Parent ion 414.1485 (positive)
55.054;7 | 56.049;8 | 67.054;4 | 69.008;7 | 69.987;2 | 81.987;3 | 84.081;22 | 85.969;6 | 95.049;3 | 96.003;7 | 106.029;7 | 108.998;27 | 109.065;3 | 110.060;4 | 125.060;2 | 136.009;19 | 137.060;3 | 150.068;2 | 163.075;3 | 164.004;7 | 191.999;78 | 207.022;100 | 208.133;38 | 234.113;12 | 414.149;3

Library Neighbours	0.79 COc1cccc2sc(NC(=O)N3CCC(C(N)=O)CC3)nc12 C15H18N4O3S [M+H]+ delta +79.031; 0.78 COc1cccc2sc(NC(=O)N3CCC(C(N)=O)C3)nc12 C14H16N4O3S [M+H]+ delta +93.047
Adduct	[M+H]+
Candidate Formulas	C15H28ClF4NO3S (-0.6 ppm), C21H23N3O4S (+0.7 ppm), C16H24ClN7O2S (+2.8 ppm), C22H16FN7O (+2.9 ppm), C14H25F6N3S2 (+4.4 ppm); 84 CHNOPSFCl formulas within 5 ppm
Formula	C21H23N3O4S
Smiles	COc1ccc(OC2CCN(C(=O)Nc3nc4c(OC)cccc4s3)CC2)cc1
Instrument	Orbitrap ID-X, MSn scans merged into one pseudo-MS2
Collision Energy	merged NCE 20/30/40/60
